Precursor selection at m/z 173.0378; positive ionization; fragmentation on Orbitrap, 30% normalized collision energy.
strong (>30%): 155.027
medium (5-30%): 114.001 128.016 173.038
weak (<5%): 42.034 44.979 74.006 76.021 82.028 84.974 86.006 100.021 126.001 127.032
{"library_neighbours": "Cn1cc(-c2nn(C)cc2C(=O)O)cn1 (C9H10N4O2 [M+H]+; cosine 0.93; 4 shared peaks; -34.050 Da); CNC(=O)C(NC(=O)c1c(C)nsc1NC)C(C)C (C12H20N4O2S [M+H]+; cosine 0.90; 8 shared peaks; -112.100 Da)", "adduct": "[M+H]+", "formula": "C6H8N2O2S", "smiles": "CNc1snc(C)c1C(=O)O"}
